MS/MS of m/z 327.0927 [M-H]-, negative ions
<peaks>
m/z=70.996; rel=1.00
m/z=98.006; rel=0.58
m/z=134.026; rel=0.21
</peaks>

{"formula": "C16H16N4O2S", "smiles": "Cc1ncsc1C(=O)Nc1cccc(OCCn2ccnc2)c1", "instrument": "Bruker timsTOF Pro 2", "collision_energy": "40 eV", "ccs": "179.5"}
